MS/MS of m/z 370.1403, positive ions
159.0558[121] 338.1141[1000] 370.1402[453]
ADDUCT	[M+H]+
CANDIDATE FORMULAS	C12H19N9O3S (-0.4 ppm), C14H22F3N3O3S (-1.0 ppm), C19H19N3O5 (+1.5 ppm), C16H20FN3O6 (-1.6 ppm), C14H20ClF4N5 (-3.6 ppm); 94 CHNOPSFCl formulas within 10 ppm
FORMULA	C19H19N3O5
SMILES	COC(=O)c1cc(OC)c(OC)cc1NC(=O)c1cn2ccc(C)cc2n1
INSTRUMENT	Bruker timsTOF Pro 2
COLLISION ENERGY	20 eV
CCS	193.2
